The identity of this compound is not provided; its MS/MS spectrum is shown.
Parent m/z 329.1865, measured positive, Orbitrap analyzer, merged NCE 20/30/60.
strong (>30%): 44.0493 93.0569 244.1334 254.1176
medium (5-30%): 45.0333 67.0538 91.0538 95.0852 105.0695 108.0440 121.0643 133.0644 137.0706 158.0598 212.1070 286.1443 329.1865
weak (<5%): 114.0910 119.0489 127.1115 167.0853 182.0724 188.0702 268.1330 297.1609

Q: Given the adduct [M+H]+, what is the neutral mass? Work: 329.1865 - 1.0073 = 328.1792 Da.
For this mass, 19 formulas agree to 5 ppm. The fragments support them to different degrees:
C12H24N8OS -0.5 ppm, 93%
C19H24N2O3 +1.6 ppm, 99%
C13H25N6O2P +4.8 ppm, 90%
m/z 212.1070: C14H14NO+ (C19H24N2O3); unassigned (C12H24N8OS).
Selected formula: C19H24N2O3 (error +1.6 ppm, RDBE 9).
Assigned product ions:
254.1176 C16H16NO2+, loss of C3H9NO
244.1334 C15H18NO2+, loss of C4H7NO
108.0440 C6H6NO+, loss of C13H19NO2
93.0569 C6H7N+, loss of C13H18NO3
44.0493 C2H6N+, loss of C17H19NO3
Portions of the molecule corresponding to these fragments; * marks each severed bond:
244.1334 *Nc1ccc(Oc2ccc(CCOC)cc2)cc1
108.0440 *Nc1ccc(O*)cc1
93.0569 *Nc1ccc(*)cc1
Verdict: c1cc(CCOC)ccc1Oc1ccc(NC(=O)CC(C)N)cc1 (formula C19H24N2O3).
